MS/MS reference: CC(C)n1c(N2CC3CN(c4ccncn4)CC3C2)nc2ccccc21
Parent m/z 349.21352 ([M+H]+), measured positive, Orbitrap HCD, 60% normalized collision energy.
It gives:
44.04953, 10
81.04459, 22
94.06496, 5
108.05549, 7
119.06026, 10
122.07114, 8
134.07118, 10
146.07114, 20
160.08682, 10
172.08693, 5
174.10263, 11
184.08701, 27
198.10266, 8
200.11822, 5
212.11842, 7
307.16663, 100
